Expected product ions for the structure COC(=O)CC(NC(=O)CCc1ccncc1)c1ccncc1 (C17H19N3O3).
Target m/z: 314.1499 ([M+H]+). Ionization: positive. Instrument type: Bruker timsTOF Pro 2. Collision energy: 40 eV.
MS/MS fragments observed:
High: [106.065 [C7H8N+] / 121.077 [C7H9N2+]]
Mid: [80.050 [C5H6N+] / 107.061 [C6H7N2+] / 108.069 [C6H8N2+] / 122.060 [C7H8NO+] / 132.045 [C8H6NO+] / 134.060 [C8H8NO+] / 164.071 [C9H10NO2+] / 180.090 [C9H12N2O2+] / 181.097 [C9H13N2O2+]]
Low: [78.034 [C5H4N+] / 93.058 [C6H7N+] / 104.050 [C7H6N+] / 149.071 [C8H9N2O+] / 151.087 [C8H11N2O+] / 254.128 [C15H16N3O+]]
CCS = 172.0
